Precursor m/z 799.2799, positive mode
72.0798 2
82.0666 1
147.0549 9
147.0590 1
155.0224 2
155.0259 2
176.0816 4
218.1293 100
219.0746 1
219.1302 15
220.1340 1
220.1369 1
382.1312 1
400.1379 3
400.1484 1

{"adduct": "[2M+H]+", "formula": "C21H22ClN3O3", "fragments": "218.1293 C12H16N3O+, 176.0816 C9H10N3O+, 147.0549 C8H7N2O+", "groups": "amide; methoxy; benzene ring; pyrimidine; aryl chloride", "smiles": "COc1ccc(Cl)cc1CC(=O)N(Cc1nc2ccccc2c(=O)[nH]1)C(C)C", "instrument": "Bruker timsTOF Pro 2", "collision_energy": "60 eV", "ccs": "267.8"}
